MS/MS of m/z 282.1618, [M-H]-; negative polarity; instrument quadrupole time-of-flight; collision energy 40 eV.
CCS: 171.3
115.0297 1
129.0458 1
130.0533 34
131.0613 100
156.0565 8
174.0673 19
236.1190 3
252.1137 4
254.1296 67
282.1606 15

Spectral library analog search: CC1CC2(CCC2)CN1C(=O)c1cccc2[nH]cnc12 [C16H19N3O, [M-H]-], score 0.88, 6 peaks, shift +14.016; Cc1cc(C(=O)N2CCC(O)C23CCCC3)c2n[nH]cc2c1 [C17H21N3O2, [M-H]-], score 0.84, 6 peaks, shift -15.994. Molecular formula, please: C17H21N3O. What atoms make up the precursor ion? C17H20N3O-. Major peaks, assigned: 254.1296 C15H16N3O-; 252.1137 C15H14N3O-; 236.1190 C15H14N3-; 174.0673 C9H8N3O-; 156.0565 C9H6N3-; 131.0613 C8H7N2-; 130.0533 C8H6N2-. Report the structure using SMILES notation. Cc1nc2c(C(=O)NCC3(C4CC4)CCC3)cccc2[nH]1.
